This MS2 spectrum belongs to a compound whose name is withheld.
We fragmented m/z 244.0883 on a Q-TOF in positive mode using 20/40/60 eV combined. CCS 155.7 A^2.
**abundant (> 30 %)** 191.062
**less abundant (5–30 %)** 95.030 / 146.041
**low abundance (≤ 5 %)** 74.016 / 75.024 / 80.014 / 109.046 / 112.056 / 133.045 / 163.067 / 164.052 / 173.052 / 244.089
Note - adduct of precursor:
[M+H]+
Anyone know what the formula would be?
C13H10FN3O
Predicted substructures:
nitrile, benzene ring, aryl fluoride
Structural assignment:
C(C#N)Cn1nc(-c2ccc(F)cc2)ccc1=O
